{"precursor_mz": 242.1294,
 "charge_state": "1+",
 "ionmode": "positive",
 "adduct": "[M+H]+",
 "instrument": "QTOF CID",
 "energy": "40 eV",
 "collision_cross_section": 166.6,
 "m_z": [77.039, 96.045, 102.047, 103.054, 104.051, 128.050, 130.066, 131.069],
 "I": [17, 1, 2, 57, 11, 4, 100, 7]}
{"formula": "C14H15N3O", "smiles": "Cc1cc(CNCc2ccc(C#N)c(C)c2)on1"}
